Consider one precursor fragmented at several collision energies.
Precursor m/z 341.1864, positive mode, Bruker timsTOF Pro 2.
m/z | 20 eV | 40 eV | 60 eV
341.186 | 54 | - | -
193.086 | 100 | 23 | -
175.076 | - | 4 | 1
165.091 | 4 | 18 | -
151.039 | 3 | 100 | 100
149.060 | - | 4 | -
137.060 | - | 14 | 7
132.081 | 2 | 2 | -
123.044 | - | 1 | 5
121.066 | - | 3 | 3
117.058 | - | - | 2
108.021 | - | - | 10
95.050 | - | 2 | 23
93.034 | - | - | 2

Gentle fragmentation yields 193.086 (C11H13O3+) as the main ion, while stronger fragmentation makes 151.039 (C8H7O3+) the main ion.
adduct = [M+H]+
formula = C20H24N2O3
smiles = CCCOc1cc(OC)ccc1C(=O)NCC1(c2ccccn2)CC1
name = 4-methoxy-2-propoxy-N-{[1-(pyridin-2-yl)cyclopropyl]methyl}benzamide
